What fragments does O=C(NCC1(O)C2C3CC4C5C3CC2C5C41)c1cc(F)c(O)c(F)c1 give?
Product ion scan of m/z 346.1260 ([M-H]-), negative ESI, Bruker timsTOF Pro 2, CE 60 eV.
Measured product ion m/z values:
89.003[4] C6HO-
109.009[3] C6H2FO-
120.025[6] C7H3FN-
128.008[20] C6H2F2O-
129.016[100] C6H3F2O-
154.011[25] C7H2F2NO-
156.003[6] C7H2F2O2-
167.019[4] C8H3F2NO-
168.027[26] C8H4F2NO-
172.022[2] C7H4F2NO2-
184.022[12] C8H4F2NO2-
186.037[3] C8H6F2NO2-
328.116[3] C19H16F2NO2-
346.126[15] C19H18F2NO3-
